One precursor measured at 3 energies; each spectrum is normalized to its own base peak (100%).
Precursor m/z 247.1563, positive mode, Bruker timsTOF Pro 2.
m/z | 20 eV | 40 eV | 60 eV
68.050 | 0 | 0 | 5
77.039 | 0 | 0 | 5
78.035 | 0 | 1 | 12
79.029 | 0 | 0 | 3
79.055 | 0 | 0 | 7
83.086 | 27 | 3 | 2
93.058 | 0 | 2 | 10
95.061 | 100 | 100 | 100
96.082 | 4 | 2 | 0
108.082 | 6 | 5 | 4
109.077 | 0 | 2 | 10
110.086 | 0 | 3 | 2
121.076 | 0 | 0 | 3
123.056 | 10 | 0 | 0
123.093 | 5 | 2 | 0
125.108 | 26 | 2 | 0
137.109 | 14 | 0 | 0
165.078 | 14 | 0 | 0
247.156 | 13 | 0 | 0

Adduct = [M+H]+
Formula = C13H18N4O
Smiles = Cc1ccn(Cc2nc(C(C)C3(C)CC3)no2)n1
